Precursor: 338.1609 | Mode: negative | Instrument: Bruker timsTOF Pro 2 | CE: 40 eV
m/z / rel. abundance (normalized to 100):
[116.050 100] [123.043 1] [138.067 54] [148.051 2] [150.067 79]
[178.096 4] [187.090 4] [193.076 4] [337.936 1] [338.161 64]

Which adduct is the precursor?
[M-H]-
Assign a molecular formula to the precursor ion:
C18H20N5O2-
Candidate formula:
C18H21N5O2
Sum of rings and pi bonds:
11
What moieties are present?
amide; benzene ring; indole; piperidine
Structure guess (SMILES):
CCn1c(C(=O)N2CCC(c3nc(=O)[nH][nH]3)CC2)cc2ccccc21
Compound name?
5-[1-(1-ethyl-1H-indole-2-carbonyl)piperidin-4-yl]-2,3-dihydro-1H-1,2,4-triazol-3-one
